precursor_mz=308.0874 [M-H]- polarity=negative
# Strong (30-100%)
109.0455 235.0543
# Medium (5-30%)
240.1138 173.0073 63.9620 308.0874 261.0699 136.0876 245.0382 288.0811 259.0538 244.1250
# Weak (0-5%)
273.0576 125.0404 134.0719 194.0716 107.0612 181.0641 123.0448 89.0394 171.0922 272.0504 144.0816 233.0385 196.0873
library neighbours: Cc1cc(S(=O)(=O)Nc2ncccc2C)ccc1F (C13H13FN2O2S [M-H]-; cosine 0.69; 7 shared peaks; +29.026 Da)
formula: C14H16FN3O2S
fragments: 288.0811 C14H14N3O2S-, 261.0699 C13H13N2O2S-, 259.0538 C13H11N2O2S-, 245.0382 C12H9N2O2S-, 173.0073 C7H6FO2S-, 136.0876 C7H10N3-, 109.0455 C7H6F-, 63.9620 O2S-
smiles: C1Cc2nn(C)c(NS(=O)(=O)c3ccc(C)cc3F)c2C1
instrument: Orbitrap ID-X
collision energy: NCE 45
